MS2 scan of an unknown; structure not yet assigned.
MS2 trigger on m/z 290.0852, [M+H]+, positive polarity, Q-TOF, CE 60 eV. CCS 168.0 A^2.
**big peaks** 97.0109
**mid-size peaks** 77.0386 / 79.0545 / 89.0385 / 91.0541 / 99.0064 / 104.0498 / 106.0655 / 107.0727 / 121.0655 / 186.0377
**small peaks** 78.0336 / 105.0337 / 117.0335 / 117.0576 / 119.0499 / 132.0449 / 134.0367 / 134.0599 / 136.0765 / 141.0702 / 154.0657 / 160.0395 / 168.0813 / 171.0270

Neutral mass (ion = [M+H]+): 290.0852 - 1.0073 = 289.0779 Da.
Mass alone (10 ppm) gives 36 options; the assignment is C15H15NO3S, error +2.3 ppm, RDBE 9.
Can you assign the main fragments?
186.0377 C11H8NS+, loss of C4H8O3
107.0727 C7H9N+, loss of C8H7O3S
106.0655 C7H8N+, loss of C8H8O3S
104.0498 C7H6N+, loss of C8H10O3S
97.0109 C5H5S+, loss of C10H11NO3
91.0541 C7H7+, loss of C8H9NO3S
77.0386 C6H5+, loss of C9H11NO3S; phenyl
Substructure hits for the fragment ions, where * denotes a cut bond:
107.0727 *Nc1cc(*)ccc1C
106.0655 *Nc1cc(*)ccc1C
104.0498 *Nc1cc(*)ccc1C
97.0109 *Cc1ccsc1
Spectrum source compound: COC(=O)c1ccc(C)c(NC(=O)Cc2ccsc2)c1, C15H15NO3S.
